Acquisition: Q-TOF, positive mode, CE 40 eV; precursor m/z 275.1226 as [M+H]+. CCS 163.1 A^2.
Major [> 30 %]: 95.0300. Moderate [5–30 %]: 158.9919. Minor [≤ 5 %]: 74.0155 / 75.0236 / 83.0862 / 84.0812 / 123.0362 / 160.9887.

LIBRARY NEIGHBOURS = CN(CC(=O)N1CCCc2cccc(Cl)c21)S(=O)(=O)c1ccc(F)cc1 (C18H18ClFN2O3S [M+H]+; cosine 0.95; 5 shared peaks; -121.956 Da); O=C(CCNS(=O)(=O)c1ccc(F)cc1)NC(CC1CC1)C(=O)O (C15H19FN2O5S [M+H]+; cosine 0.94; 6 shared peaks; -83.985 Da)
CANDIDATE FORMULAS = C12H19FN2O2S (+0.7 ppm), C7H20ClFN6S (+3.8 ppm), C7H14F4N6O (-4.4 ppm), C12H14N6O2 (-9.1 ppm), C9H21Cl2FN4 (+9.5 ppm); 26 CHNOPSFCl formulas within 10 ppm
FORMULA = C12H19FN2O2S
SMILES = CCC(N)(CC)CNS(=O)(=O)c1cccc(F)c1
